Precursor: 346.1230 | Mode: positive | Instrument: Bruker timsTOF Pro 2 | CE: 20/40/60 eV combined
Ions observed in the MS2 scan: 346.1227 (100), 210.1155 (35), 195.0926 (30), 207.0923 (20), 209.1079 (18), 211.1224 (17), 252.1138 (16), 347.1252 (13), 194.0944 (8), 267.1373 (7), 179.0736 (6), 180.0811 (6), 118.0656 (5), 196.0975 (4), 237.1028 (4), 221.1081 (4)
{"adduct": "[M+H]+", "neutral_mass": "345.1147", "formula": "C17H19N3O3S", "fragments": "209.1079 C14H13N2+; 207.0923 C14H11N2+; 195.0926 C13H11N2+", "smiles": "C1Cc2ccccc2N1c1ccc(NC(=O)CNS(C)(=O)=O)cc1"}
